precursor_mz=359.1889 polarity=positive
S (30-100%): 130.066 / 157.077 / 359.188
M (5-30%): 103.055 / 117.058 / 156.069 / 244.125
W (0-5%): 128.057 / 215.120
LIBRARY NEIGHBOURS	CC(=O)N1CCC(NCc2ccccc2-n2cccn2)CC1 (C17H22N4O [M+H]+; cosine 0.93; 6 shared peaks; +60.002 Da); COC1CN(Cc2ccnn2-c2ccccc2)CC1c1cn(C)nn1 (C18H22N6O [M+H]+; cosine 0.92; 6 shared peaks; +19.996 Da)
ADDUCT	[M+H]+
NEUTRAL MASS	358.1805
CANDIDATE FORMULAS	C21H27ClN2O (+1.2 ppm), C19H23FN4O2 (+3.1 ppm), C16H29F3O3S (+7.5 ppm); 58 CHNOPSFCl formulas within 10 ppm
FORMULA	C19H23FN4O2
SMILES	O=C(C1CC(F)CN1Cc1ccnn1-c1ccccc1)N1CCOCC1
INSTRUMENT	Bruker timsTOF Pro 2
COLLISION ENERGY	stepped 20/40/60 eV
CCS	178.4
